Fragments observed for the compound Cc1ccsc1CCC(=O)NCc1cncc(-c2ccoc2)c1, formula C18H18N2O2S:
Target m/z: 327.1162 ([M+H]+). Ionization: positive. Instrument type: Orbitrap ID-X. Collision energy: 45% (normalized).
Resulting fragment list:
    (103.0540 27)
    (111.0262 1000) "C6H7S+"
    (125.0418 81) "C7H9S+"
    (130.0651 84) "C9H8N+"
    (146.0598 20) "C9H8NO+"
    (158.0600 815) "C10H8NO+"
    (159.0678 42) "C10H9NO+"
    (173.0712 87) "C10H9N2O+"
    (175.0867 702) "C10H11N2O+"
    (268.0794 52)
    (327.1166 111) "C18H19N2O2S+"
